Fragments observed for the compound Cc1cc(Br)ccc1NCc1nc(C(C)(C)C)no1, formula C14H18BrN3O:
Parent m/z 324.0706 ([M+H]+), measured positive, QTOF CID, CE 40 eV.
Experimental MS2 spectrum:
197.992 999
119.074 121
118.066 106
168.966 48
117.058 34
127.088 20
CCS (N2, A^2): 171.7
